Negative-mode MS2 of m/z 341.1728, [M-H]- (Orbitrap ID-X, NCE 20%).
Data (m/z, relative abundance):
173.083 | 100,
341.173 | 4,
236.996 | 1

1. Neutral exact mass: 342.1804
2. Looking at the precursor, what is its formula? C17H21N6O2-
3. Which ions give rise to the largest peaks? 173.083 C9H9N4-
4. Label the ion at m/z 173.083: C9H9N4-
5. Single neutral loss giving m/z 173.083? C8H12N2O2
6. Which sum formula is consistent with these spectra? C17H22N6O2
7. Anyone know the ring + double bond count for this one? 10
8. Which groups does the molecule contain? lactam, urea, benzene ring
9. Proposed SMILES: Cc1nc(-c2cccc(NC(=O)NC(C)CN3CCCC3=O)c2)n[nH]1
